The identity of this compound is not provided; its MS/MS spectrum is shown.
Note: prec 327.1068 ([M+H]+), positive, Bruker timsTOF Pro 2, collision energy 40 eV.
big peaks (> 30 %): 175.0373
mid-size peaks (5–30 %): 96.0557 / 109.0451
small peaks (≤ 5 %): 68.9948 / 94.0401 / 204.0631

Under [M+H]+, neutral M equals 327.1068 - 1.0073 = 326.0995 Da.
Of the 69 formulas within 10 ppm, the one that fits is C14H13F3N4O2 (+1.4 ppm, RDBE 9).
Peak-by-peak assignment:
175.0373 C8H6F3O+, loss of C6H8N4O
96.0557 C4H6N3+, loss of C10H8F3NO2
Spectrum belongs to 3-amino-N-methyl-N-{[4-(trifluoromethoxy)phenyl]methyl}pyrazine-2-carboxamide (C14H13F3N4O2); structure given as c1(OC(F)(F)F)ccc(CN(C)C(=O)c2nccnc2N)cc1.
